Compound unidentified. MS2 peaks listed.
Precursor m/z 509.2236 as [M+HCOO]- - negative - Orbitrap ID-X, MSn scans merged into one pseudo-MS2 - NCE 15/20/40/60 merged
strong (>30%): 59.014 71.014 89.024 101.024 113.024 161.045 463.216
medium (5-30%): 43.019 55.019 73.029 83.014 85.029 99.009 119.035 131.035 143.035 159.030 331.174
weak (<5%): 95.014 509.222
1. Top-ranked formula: C21H36O11
2. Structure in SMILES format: C12(C)CCC(C(OC3OC(COC4OCC(O)(CO)C4O)C(O)C(O)C3O)C1)C(C)(C)O2
